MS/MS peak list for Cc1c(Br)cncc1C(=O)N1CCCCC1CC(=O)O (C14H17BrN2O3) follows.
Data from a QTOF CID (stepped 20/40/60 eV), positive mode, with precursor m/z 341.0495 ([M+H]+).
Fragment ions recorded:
**High (> 30 %)** 169.961 [C6H5BrN+]	197.956 [C7H5BrNO+]	341.050 [C14H18BrN2O3+]
**Mid (5–30 %)** 84.081 [C5H10N+]	91.042 [C6H5N+]	142.949	144.102 [C7H14NO2+]	199.972 [C7H7BrNO+]	281.030 [C12H14BrN2O+]
**Low (≤ 5 %)** 93.058 [C6H7N+]	116.934	215.966
